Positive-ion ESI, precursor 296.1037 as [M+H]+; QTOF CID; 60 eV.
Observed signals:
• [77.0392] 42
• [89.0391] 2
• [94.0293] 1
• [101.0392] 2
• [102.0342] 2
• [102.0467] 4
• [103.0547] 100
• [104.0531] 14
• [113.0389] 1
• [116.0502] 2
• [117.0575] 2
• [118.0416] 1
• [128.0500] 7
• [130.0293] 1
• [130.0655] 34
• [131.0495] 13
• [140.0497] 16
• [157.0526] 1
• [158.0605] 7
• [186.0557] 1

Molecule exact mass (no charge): 295.0957
Give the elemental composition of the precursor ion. C16H14N3O3+
Q: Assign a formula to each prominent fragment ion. 158.0605 C10H8NO+, 140.0497 C10H6N+, 130.0655 C9H8N+, 128.0500 C9H6N+, 77.0392 C6H5+
Formula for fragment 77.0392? C6H5+
Q: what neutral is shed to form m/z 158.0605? C6H6N2O2
Assigned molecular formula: C16H13N3O3
What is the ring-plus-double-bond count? 12
Substructures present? amide, pyridine, furan
Structure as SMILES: c1(C)nc(-c2ccco2)ccc1C(=O)Nc1ncccc1O
